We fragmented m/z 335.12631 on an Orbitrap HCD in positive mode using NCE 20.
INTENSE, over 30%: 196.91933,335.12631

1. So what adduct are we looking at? [M+Na]+
2. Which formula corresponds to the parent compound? C19H20O4
3. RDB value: 10
